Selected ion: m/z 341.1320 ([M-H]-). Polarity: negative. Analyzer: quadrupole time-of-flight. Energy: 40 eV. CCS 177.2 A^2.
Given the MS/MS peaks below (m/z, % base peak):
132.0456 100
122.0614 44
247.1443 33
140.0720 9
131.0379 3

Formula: C16H20F2N2O4
Smiles: Cc1ccc(OC(F)F)c(NC(=O)CN2CCCC(C(=O)O)C2)c1
